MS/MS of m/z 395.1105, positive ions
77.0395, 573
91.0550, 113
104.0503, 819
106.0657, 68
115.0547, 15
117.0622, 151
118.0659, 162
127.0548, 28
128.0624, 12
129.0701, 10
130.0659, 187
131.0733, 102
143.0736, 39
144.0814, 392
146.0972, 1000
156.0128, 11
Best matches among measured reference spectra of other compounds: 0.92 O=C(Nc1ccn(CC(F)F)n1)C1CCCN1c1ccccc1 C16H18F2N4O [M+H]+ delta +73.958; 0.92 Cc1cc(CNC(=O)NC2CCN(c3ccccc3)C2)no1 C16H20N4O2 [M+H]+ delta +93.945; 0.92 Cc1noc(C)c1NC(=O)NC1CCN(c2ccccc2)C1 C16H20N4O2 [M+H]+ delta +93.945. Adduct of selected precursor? [M+H]+. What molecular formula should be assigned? C18H22N2O4S2. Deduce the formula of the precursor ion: C18H23N2O4S2+. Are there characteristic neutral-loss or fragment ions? 77.0395 = phenyl. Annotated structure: CS(=O)(=O)c1ccc(NC2CCN(c3ccccc3)C2)c(S(C)(=O)=O)c1. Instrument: Bruker timsTOF Pro 2. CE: 60 eV. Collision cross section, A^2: 192.2.
